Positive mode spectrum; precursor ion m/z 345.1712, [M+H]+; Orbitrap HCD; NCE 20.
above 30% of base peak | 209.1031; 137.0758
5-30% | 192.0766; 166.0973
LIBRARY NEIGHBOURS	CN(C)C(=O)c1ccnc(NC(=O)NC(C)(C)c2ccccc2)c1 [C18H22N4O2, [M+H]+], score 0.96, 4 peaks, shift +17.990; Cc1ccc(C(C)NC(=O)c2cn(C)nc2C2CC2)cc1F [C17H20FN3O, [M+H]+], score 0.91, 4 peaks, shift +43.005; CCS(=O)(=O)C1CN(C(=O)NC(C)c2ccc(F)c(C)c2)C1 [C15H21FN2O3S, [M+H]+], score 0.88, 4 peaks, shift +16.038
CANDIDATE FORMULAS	C18H21FN4O2 (-2.7 ppm), C10H23ClF2N8O (-3.5 ppm), C20H24O5 (+4.5 ppm), C11H21FN10S (-4.7 ppm); 28 CHNOPSFCl formulas within 5 ppm
FORMULA	C18H21FN4O2
FRAGMENTS	209.1031 C9H13N4O2+; 166.0973 C8H12N3O+; 137.0758 C9H10F+
SMILES	Cc1cc(F)ccc1C(C)NC(=O)Nc1ccc(C(=O)N(C)C)cn1
